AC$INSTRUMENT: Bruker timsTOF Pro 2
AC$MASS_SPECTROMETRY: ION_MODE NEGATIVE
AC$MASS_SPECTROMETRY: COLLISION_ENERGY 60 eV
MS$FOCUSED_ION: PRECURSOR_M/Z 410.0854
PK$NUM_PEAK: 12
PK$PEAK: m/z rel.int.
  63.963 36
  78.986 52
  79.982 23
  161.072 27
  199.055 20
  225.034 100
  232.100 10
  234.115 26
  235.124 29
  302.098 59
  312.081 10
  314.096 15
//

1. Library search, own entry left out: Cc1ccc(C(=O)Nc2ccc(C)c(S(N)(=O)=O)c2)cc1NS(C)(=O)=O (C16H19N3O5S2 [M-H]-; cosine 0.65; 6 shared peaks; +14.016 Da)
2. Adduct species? [M-H]-
3. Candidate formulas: C17H21N3O5S2 (+1.0 ppm), C12H17Cl2F2N9O (+6.2 ppm), C17H19Cl2F4N3 (+8.4 ppm), C18H11F2N7O3 (+8.6 ppm); 202 CHNOPSFCl formulas within 10 ppm
4. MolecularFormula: C17H21N3O5S2
5. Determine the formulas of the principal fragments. 314.096 C16H16N3O2S-; 312.081 C16H14N3O2S-; 302.098 C15H16N3O2S-; 235.124 C16H15N2-; 225.034 C9H9N2O3S-; 79.982 H2NO2S-; 78.986 CH3O2S-; 63.963 O2S-
6. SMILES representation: Cc1ccc(C(=O)Nc2cc(S(N)(=O)=O)cc(C)c2C)cc1NS(C)(=O)=O
7. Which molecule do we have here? N-(2,3-dimethyl-5-sulfamoylphenyl)-3-methanesulfonamido-4-methylbenzamide
